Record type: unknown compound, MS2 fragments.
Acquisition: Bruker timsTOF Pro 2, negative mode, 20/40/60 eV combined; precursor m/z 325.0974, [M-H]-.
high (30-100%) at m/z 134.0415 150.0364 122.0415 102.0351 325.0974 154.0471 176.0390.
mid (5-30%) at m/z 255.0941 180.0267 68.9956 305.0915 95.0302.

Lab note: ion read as [M-H]-, so M = 325.0974 + 1.0073 = 326.1047 Da.
63 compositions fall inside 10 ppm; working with C16H14F4N2O (+1.4 ppm; RDBE 9).
What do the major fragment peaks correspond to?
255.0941 C15H12FN2O-, loss of CHF3
176.0390 C9H5FN2O-, loss of C7H8F3
154.0471 C8H6F2N-, loss of C8H7F2NO
150.0364 C8H5FNO-, loss of C8H8F3N
134.0415 C8H5FN-, loss of C8H8F3NO
122.0415 C7H5FN-, loss of C9H8F3NO
102.0351 C7H4N-, loss of C9H9F4NO
Structure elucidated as c1ccccc1C(NC(=O)NCc1ccc(F)cc1)C(F)(F)F; its formula is C16H14F4N2O.
